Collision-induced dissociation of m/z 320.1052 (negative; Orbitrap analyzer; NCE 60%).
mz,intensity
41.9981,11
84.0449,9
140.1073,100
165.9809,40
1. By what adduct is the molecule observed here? [M-H]-
2. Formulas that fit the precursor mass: C12H21Cl2N5O (+0.5 ppm), C13H18F3N3OS (+0.6 ppm), C7H18ClF2N7O3 (-0.9 ppm), C10H20ClN7OS (-4.3 ppm); 25 CHNOPSFCl formulas within 5 ppm
3. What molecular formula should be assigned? C13H18F3N3OS
4. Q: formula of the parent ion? C13H17F3N3OS-
5. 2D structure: CC(C)(C)NC(=O)C1CCN(c2nc(C(F)(F)F)cs2)C1
